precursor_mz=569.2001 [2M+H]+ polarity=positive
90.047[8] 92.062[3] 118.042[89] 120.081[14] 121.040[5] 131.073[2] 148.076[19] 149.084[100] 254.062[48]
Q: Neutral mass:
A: 284.0961
Q: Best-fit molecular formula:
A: C16H13FN2O2
Q: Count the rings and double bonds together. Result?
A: 11
Q: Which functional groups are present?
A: amide; nitrile; benzene ring; aryl fluoride
Q: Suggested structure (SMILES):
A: CNC(=O)c1ccc(COc2cccc(F)c2C#N)cc1
Q: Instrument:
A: Bruker timsTOF Pro 2
Q: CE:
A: 60 eV
Q: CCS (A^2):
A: 225.8
